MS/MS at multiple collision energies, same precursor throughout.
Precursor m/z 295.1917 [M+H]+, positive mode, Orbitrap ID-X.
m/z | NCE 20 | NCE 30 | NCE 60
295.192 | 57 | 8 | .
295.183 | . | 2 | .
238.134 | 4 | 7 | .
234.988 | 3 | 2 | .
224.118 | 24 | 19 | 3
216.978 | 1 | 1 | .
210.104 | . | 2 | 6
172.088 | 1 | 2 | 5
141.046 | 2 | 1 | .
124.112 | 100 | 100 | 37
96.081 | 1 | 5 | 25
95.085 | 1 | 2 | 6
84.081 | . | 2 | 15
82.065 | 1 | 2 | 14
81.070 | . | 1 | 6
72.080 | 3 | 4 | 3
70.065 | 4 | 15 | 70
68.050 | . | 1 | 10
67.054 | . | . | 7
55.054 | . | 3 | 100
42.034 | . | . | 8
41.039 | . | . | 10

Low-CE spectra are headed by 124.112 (C8H14N+); high-CE spectra are headed by 55.054 (C4H7+).
Fragments	224.118 C14H14N3+, 124.112 C8H14N+, 96.081 C6H10N+, 84.081 C5H10N+, 82.065 C5H8N+, 70.065 C4H8N+, 55.054 C4H7+
Formula	C18H22N4
Smiles	c1ccc(-c2cnc(NC3CCN(C4CC4)CC3)cn2)cc1
